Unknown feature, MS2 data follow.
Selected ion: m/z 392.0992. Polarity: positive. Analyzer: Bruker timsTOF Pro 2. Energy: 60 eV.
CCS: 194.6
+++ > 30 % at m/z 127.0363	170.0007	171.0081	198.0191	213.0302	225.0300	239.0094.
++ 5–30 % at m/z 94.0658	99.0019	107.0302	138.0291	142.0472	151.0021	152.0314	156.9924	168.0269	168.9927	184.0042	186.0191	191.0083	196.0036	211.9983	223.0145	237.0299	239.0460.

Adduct [M+H]+ -> M = 392.0992 - 1.0073 = 391.0919 Da
formula_candidates=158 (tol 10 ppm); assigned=C17H15F2N5O2S; error=+1.2 ppm; rdbe=12
My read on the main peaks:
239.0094 C10H5F2N2OS+, loss of C7H11N3O
223.0145 C10H5F2N2S+, loss of C7H11N3O2
213.0302 C9H7F2N2S+, loss of C8H9N3O2
198.0191 C9H6F2NS+, loss of C8H10N4O2
196.0036 C9H4F2NS+, loss of C8H12N4O2
Result: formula C17H15F2N5O2S, SMILES n1(CC2(C)COC2)cc(C(=O)Nc2nc(-c3cc(F)ccc3F)cs2)nn1
